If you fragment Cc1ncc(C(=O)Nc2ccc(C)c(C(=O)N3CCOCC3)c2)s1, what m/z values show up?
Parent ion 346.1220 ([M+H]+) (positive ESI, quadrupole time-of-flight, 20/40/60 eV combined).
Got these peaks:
98.0063 : 0.24 "C4H4NS+", 126.0013 : 0.32 "C5H4NOS+", 162.0373 : 0.06, 190.0325 : 0.22, 231.0591 : 0.13 "C12H11N2OS+", 259.0541 : 1.00 "C13H11N2O2S+", 261.0518 : 0.07, 346.1225 : 0.21 "C17H20N3O3S+"
Collision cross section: 185.6
